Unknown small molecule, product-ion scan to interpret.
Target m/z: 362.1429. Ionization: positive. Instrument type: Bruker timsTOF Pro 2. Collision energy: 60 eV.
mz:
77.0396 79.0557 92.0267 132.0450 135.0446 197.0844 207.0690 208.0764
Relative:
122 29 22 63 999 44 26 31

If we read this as [M+H]+, the neutral should be 362.1429 - 1.0073 = 361.1356 Da.
The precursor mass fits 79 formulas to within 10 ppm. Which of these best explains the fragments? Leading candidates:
C12H23N7O2S2 +0.4 ppm, 100%
C14H18F3N5O3 -1.5 ppm, 100%
C17H17F2N5O2 +1.6 ppm, 100%
C19H23NO4S +2.3 ppm, 100%
The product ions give C19H23NO4S and C12H23N7O2S2 the same support; formula: C19H23NO4S (+2.3 ppm, RDBE 9).
Working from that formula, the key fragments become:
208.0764 C14H10NO+, loss of C5H14O3S
135.0446 C8H7O2+, loss of C11H17NO2S; methylenedioxybenzyl or methoxybenzoyl
132.0450 C8H6NO+, loss of C11H18O3S
77.0396 C6H5+, loss of C13H19NO4S; phenyl
Fragment-to-structure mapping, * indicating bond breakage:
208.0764 *Cc1cccc(NC(=O)c2ccccc2*)c1
135.0446 *C(=O)c1ccccc1OC
132.0450 *Cc1cccc(NC(*)=O)c1
This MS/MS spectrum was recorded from COc1ccccc1C(=O)Nc1cccc(CS(=O)(=O)C(C)(C)C)c1, which has the formula C19H23NO4S.
